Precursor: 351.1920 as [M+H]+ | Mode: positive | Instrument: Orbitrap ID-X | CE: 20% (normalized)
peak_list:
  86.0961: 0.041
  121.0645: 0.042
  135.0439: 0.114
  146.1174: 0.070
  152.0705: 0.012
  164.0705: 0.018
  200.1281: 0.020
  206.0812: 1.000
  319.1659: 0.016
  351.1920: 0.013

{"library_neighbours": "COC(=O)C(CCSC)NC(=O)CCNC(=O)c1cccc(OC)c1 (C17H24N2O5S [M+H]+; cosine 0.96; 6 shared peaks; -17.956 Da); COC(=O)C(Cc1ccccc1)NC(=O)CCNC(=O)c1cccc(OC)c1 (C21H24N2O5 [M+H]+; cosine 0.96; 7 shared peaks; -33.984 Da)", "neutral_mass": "350.1842", "formula": "C18H26N2O5", "precursor_ion": "C18H27N2O5+", "fragments": "206.0812 C11H12NO3+, 146.1174 C7H16NO2+, 135.0439 C8H7O2+", "rdbe": "7", "smiles": "CC(C)CC(NC(=O)CCNC(=O)c1cccc(OC)c1)C(=O)OC"}
